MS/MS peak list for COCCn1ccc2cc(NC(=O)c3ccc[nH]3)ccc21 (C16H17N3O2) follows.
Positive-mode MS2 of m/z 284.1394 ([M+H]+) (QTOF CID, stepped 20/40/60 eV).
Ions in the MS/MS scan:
191.1185 1.000 <C11H15N2O+>
159.0920 0.689 <C10H11N2+>
132.0686 0.486 <C8H8N2+>
284.1396 0.429 <C16H18N3O2+>
189.1025 0.324 <C11H13N2O+>
94.0290 0.225 <C5H4NO+>
68.0494 0.225 <C4H6N+>
131.0625 0.174 <C8H7N2+>
142.0653 0.153 <C10H8N+>
115.0545 0.146 <C9H7+>
117.0575 0.141 <C8H7N+>
143.0703 0.125
Ion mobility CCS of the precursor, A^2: 170.5
